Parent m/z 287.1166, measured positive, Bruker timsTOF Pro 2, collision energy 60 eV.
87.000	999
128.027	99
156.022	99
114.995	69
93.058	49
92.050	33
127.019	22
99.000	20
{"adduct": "[M+H]+", "neutral_mass": "286.1084", "formula": "C13H19ClN2O3", "fragments": "156.022 C7H7ClNO+, 128.027 C6H7ClN+, 93.058 C6H7N+", "smiles": "COc1ncc(CN2CCC(O)C(CO)C2)cc1Cl"}
